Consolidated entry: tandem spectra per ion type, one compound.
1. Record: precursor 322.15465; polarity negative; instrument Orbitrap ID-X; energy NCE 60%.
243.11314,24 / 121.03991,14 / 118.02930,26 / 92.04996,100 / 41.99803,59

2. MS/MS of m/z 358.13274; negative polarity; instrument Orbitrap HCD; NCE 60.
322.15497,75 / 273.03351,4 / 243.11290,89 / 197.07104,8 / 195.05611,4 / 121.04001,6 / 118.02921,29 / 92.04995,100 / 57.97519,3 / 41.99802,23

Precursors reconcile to 323.1619 from 322.15465 as [M-H]-, 323.1633 from 358.13274 as [M+Cl]-.
1. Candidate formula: C19H21N3O2
2. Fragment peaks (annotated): from the [M-H]- precursor, 243.11314 C14H15N2O2-; 121.03991 C6H5N2O-; 118.02930 C7H4NO-; 92.04996 C6H6N-; 41.99803 CNO-
3. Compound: N-{3-[(cyclohexylamino)carbonyl]phenyl}nicotinamide
4. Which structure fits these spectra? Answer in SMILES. O=C(Nc1cccc(C(=O)NC2CCCCC2)c1)c1cccnc1
